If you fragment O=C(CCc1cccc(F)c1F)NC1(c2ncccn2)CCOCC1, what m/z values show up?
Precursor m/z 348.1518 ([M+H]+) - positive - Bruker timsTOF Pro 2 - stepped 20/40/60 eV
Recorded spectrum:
117.047|36
118.053|319
133.077|1000
135.092|99
141.052|104 <C8H7F2+>
163.087|683
180.114|45
348.153|275 <C18H20F2N3O2+>
